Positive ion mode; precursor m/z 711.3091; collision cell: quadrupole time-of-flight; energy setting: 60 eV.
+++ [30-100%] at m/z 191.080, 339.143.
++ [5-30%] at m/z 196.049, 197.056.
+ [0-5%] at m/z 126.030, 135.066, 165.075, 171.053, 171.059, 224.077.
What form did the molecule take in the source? [2M+Na]+
How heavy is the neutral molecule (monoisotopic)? 344.1597
Anyone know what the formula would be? C16H20N6O3
Structure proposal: CC(NC(=O)Cn1nnc(-c2ccccc2)n1)C(=O)N1CCOCC1
